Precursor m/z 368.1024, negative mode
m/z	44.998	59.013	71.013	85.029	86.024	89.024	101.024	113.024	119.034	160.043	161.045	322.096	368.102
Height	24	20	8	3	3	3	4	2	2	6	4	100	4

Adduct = [M+HCOO]-
Formula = C12H21NO7S
Class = Lipids and lipid-like molecules > Fatty Acyls
Smiles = CSC=CC(=O)NCCOC1OC(CO)C(O)C(O)C1O
Name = Entadamide-a-beta-d-glucopyranoside
Main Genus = Entada
Instrument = Orbitrap ID-X
Collision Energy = NCE 15/20/60 merged
